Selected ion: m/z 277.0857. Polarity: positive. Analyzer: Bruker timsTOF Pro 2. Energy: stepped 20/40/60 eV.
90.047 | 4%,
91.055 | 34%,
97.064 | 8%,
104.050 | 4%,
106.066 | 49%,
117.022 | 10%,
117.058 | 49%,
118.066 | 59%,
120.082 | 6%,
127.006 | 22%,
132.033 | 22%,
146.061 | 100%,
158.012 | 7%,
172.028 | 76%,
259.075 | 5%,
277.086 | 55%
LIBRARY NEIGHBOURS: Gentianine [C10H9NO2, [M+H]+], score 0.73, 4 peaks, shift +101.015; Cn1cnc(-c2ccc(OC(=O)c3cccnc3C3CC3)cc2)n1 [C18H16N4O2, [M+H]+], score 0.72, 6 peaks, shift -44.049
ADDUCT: [M+H]+
CANDIDATE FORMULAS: C13H13ClN4O (+2.3 ppm), C8H18F2N2O2S2 (+2.3 ppm), C12H13N4O2P (+2.9 ppm), C16H11F3O (+8.1 ppm), C9H17N4O2PS (-9.3 ppm); 43 CHNOPSFCl formulas within 10 ppm
FORMULA: C13H13ClN4O
SMILES: Cn1cc(Cl)c(NC(=O)C2CC2c2ccncc2)n1
